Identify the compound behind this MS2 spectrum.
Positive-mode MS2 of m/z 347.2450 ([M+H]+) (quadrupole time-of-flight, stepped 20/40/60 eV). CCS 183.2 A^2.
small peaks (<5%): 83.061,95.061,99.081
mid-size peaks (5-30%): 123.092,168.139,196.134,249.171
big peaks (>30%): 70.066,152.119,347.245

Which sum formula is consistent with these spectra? C19H30N4O2. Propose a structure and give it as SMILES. Cn1ccnc1C1CCN(C(=O)C2CCCN2C(=O)CC(C)(C)C)C1.
